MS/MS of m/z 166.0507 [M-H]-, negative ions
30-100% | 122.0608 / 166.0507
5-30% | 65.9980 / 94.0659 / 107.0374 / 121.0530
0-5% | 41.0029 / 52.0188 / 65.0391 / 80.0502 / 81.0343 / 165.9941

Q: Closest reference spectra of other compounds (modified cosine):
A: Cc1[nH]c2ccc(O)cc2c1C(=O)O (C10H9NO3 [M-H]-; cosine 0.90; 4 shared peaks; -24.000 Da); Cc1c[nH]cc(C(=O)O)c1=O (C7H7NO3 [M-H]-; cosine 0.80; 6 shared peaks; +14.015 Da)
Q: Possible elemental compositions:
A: C6H11F2NS (-0.3 ppm), C8H9NO3 (-1.6 ppm)
Q: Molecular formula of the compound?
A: C8H9NO3
Q: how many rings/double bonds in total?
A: 5
Q: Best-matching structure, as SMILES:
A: c1(C)noc(C2CC2)c1C(=O)O
Q: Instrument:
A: Orbitrap ID-X
Q: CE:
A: merged NCE 15/20/60
